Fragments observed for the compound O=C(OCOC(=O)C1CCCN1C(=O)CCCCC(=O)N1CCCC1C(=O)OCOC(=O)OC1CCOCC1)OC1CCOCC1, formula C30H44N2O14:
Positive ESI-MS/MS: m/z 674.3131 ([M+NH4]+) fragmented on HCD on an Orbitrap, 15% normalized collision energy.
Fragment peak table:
266.1657/76 267.1687/100 268.1716/27 384.1668/17 657.2878/15
